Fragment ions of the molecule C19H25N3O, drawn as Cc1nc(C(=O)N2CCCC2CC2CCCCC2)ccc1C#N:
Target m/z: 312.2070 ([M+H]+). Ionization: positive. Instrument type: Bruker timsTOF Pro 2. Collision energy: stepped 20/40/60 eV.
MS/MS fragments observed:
x: 312.207 | I: 1.00 | ion: C19H26N3O+
x: 294.196 | I: 0.03 | ion: C19H24N3+
x: 230.128 | I: 0.02 | ion: C13H16N3O+
x: 174.067 | I: 0.32 | ion: C9H8N3O+
x: 162.067 | I: 0.15 | ion: C8H8N3O+
x: 145.040 | I: 0.22 | ion: C8H5N2O+
x: 117.045 | I: 0.76 | ion: C7H5N2+
x: 109.102 | I: 0.08 | ion: C8H13+
x: 95.086 | I: 0.24 | ion: C7H11+
x: 90.034 | I: 0.14 | ion: C6H4N+
x: 83.085 | I: 0.04 | ion: C6H11+
x: 81.070 | I: 0.11 | ion: C6H9+
x: 79.054 | I: 0.04 | ion: C6H7+
x: 67.054 | I: 0.07 | ion: C5H7+
CCS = 182.7
